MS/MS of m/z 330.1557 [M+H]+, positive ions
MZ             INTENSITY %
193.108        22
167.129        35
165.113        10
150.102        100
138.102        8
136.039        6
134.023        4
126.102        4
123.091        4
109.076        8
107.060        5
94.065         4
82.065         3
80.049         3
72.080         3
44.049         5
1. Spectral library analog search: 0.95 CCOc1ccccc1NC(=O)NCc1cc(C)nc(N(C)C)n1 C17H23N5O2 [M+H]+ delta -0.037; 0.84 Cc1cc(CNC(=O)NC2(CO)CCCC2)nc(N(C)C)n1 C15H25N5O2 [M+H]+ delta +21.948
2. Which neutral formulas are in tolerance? C16H19N5O3 (-1.1 ppm), C11H20ClN9O (+1.5 ppm), C9H25ClN7O2P (-3.5 ppm); 21 CHNOPSFCl formulas within 5 ppm
3. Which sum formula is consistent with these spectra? C16H19N5O3
4. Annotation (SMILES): Cc1cc(CNC(=O)Nc2ccc3c(c2)OCO3)nc(N(C)C)n1
5. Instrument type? Orbitrap ID-X
6. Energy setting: NCE 60%
